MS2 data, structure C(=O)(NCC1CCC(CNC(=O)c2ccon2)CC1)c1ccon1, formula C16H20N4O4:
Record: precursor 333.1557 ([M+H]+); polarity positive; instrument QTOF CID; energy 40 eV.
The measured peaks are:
```
(67.0551,4);
(81.0703,7);
(82.0294,7);
(96.0084,100);
(109.1016,45);
(113.0350,29);
(125.0351,22)
```
